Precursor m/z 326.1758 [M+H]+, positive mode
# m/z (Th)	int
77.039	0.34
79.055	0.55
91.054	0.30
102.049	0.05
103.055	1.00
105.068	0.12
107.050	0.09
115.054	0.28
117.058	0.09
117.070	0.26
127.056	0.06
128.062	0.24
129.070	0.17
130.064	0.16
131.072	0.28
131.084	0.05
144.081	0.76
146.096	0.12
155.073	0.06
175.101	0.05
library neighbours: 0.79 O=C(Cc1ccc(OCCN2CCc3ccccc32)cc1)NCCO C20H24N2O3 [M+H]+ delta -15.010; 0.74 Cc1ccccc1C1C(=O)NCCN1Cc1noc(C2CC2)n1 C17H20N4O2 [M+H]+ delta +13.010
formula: C20H23NO3
precursor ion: C20H24NO3+
fragments: 144.081 C10H10N+; 103.055 C8H7+; 79.055 C6H7+
smiles: c1ccc(C(CO)C(=O)N2CCOC(C)(c3ccccc3)C2)cc1
instrument: Bruker timsTOF Pro 2
collision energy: 60 eV
ccs: 174.2
